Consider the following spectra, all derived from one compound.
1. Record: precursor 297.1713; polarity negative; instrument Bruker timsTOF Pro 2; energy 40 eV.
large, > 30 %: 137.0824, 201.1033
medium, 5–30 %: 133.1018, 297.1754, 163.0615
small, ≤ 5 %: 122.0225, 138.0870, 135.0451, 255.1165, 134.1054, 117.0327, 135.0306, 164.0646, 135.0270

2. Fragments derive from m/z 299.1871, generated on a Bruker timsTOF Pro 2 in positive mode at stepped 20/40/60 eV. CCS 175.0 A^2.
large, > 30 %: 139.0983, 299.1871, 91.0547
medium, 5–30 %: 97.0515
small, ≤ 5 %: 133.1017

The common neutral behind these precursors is 298.1786 from 297.1713 as [M-H]-, 298.1798 from 299.1871 as [M+H]+.
Q: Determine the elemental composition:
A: C17H22N4O
Q: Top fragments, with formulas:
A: from the [M+H]+ precursor, 139.0983 C6H11N4+; 97.0515 C3H5N4+; 91.0547 C7H7+
Q: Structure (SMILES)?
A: CCCC(C(=O)Nc1nnc2n1CCCC2)c1ccccc1
